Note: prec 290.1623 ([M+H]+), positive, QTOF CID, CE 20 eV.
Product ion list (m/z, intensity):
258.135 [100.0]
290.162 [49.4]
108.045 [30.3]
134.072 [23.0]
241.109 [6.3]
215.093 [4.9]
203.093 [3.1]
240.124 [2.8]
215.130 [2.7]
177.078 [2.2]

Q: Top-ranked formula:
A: C14H19N5O2
Q: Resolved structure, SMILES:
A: COCc1nc2n(n1)CC(NC(=O)c1ccn(C)c1)CC2
